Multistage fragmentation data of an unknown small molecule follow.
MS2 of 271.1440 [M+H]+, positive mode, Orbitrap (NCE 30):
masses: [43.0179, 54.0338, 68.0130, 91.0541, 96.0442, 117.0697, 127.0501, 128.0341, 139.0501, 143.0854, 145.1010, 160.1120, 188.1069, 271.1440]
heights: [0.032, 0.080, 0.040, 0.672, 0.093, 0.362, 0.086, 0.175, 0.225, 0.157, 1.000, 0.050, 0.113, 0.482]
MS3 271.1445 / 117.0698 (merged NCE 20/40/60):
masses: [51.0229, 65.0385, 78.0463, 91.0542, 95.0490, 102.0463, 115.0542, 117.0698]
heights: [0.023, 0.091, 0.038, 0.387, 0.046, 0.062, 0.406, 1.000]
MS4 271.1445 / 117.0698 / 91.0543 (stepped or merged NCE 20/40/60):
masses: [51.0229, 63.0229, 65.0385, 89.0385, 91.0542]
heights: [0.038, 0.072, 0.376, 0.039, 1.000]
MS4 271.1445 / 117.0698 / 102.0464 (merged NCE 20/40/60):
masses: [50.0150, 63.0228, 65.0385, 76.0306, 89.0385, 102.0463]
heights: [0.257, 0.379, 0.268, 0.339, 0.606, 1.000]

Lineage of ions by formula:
C16H19N2O2+, minus C7H10N2O2 gives C9H9+, minus C2H2 gives C7H7+
C16H19N2O2+, minus C7H10N2O2 gives C9H9+, minus CH3 gives C8H6+
Q: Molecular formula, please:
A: C16H18N2O2
Q: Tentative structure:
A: Cc1cc(C(=O)N2CCC(Cc3ccccc3)C2)no1
